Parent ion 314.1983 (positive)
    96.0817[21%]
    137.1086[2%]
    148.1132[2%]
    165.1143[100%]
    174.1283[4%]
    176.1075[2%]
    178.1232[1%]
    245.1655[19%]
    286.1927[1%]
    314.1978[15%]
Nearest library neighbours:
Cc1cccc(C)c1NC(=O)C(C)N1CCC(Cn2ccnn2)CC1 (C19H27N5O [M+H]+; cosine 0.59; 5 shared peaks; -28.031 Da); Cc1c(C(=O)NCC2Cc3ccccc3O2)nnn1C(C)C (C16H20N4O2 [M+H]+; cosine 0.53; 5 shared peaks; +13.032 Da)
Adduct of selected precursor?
[M+H]+
Which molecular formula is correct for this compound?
C17H23N5O
Peak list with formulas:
245.1655 C15H21N2O+, 165.1143 C8H13N4+, 96.0817 C6H10N+
Calculate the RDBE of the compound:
9
Deduced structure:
O=C(Nc1ccc(C)cc1C)C(C)N1CCC(n2ccnn2)C1
Instrument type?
Bruker timsTOF Pro 2
Energy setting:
20 eV
Collision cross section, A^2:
178.8
